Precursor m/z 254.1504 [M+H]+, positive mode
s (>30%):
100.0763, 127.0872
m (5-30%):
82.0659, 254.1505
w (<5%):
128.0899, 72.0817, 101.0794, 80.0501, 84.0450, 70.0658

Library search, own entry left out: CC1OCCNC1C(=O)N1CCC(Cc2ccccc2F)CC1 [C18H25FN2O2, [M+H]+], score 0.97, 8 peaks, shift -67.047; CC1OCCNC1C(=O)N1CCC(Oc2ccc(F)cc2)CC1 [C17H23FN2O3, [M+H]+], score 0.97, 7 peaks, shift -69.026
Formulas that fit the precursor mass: C12H19N3O3 (+1.9 ppm), C10H24NO4P (-4.6 ppm), C7H20ClN7O (+5.3 ppm), C10H16FN7 (-7.9 ppm), C12H22ClF2N (+8.8 ppm); 9 CHNOPSFCl formulas within 10 ppm
Q: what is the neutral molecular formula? C12H19N3O3
Top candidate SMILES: Cc1cc(CN(C)C(=O)C2NCCOC2C)no1
Which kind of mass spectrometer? Bruker timsTOF Pro 2
CE: stepped 20/40/60 eV
Collision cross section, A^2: 155.6
